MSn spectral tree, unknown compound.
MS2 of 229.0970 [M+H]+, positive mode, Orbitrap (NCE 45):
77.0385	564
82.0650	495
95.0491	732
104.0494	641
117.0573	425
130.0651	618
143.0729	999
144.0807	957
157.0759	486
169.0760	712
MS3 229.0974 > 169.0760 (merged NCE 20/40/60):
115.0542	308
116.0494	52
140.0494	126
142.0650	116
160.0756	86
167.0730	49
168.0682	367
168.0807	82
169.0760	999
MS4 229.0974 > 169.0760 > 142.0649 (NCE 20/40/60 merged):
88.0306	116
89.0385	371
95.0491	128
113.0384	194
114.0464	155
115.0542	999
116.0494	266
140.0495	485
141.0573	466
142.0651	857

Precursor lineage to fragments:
C13H13N2O2+ -(C2H4O2)-> C11H9N2+ -(CHN)-> C10H8N+
Which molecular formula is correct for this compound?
C13H12N2O2
Write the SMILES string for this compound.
O=C(O)c1cnn(-c2ccccc2)c1C1CC1
